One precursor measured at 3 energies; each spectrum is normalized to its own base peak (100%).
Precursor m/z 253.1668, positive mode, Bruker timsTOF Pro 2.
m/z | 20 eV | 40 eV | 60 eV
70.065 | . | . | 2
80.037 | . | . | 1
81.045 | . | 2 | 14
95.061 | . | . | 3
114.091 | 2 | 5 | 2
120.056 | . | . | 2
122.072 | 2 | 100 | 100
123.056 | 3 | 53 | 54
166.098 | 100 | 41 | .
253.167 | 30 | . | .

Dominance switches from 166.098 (C8H12N3O+) to 122.072 (C6H8N3+) across the collision energy range.
Adduct	[M+H]+
Fragments	166.098 C8H12N3O+; 123.056 C6H7N2O+; 122.072 C6H8N3+; 81.045 C4H5N2+
Formula	C12H20N4O2
Smiles	Cc1cc(C(=O)NCCN2CCOCC2)nn1C
